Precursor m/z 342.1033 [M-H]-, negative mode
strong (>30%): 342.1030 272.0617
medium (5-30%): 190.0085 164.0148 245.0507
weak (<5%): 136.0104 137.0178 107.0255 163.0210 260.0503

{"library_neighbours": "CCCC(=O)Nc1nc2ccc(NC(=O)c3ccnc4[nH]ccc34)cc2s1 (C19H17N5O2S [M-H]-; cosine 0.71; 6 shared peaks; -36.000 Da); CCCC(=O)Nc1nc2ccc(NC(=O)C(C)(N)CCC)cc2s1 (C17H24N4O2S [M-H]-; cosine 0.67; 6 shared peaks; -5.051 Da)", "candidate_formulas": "C16H17N5O2S (+0.8 ppm), C23H18ClN (-6.4 ppm), C8H16ClF2N9O2 (+6.5 ppm); 70 CHNOPSFCl formulas within 10 ppm", "formula": "C16H17N5O2S", "groups": "amide; benzene ring; imidazole; thiazole", "smiles": "CCCC(=O)Nc1nc2ccc(NC(=O)Cn3ccnc3)cc2s1", "name": "N-{6-[2-(1H-imidazol-1-yl)acetamido]-1,3-benzothiazol-2-yl}butanamide", "instrument": "Bruker timsTOF Pro 2", "collision_energy": "stepped 20/40/60 eV", "ccs": "190.1"}
